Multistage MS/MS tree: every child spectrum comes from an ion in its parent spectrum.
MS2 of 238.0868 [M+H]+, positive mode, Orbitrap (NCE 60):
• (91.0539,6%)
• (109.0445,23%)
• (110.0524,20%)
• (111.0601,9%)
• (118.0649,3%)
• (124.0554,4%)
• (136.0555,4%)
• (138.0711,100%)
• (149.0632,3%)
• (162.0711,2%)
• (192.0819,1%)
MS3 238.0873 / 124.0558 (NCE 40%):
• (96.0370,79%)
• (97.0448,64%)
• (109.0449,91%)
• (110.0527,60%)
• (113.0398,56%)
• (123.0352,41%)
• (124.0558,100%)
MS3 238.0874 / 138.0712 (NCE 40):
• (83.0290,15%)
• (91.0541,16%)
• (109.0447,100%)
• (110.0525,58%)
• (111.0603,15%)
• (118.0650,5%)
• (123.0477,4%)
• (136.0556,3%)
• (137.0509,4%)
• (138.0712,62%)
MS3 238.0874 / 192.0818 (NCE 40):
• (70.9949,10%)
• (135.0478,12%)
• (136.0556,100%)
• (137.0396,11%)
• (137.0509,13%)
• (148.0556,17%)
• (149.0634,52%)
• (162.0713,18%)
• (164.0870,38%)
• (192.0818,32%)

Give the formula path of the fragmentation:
C12H13FNO3+, minus C5H6O3 gives C7H7FN+
C12H13FNO3+, minus C4H4O3 gives C8H9FN+
C12H13FNO3+, minus CH2O2 gives C11H11FNO+
formula: C12H12FNO3
smiles: Cc1ccc(N2CC(C(=O)O)CC2=O)cc1F
